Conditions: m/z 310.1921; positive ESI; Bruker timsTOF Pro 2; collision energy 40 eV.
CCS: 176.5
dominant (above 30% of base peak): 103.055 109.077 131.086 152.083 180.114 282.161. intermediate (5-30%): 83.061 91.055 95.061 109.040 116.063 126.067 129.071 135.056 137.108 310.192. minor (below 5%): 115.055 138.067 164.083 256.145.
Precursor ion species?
[M+H]+
PRECURSOR_FORMULA:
C19H24N3O+
What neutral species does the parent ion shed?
C2H4 (ethylene) to 282.161
Neutral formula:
C19H23N3O
Total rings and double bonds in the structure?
10
Structure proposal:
Cn1ncc(C2CCC2)c1C(=O)NCC1(c2ccccc2)CC1
